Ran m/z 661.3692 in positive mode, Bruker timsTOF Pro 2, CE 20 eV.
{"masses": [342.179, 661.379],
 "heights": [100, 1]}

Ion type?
[2M+Na]+
What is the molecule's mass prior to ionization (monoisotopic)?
319.1896
Formula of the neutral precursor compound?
C17H25N3O3
For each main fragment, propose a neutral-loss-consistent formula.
342.179 C17H25N3NaO3+
